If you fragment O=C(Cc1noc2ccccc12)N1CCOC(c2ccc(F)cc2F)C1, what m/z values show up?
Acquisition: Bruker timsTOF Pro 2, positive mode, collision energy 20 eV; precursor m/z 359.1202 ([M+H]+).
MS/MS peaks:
strong (>30%): 359.1213 [C19H17F2N2O3+] 203.0824 200.0888 [C10H12F2NO+] 341.1108 [C19H15F2N2O2+]
medium (5-30%): 182.0783 [C10H10F2N+] 160.0399 204.0663 [C11H10NO3+]
weak (<5%): 132.0448 [C8H6NO+] 226.0676 [C11H10F2NO2+] 159.0556 [C9H7N2O+]
